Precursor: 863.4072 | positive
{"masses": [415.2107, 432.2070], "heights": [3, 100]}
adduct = [2M+H]+
formula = C21H29N5O3S
instrument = Bruker timsTOF Pro 2
collision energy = 20 eV
ccs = 287.9
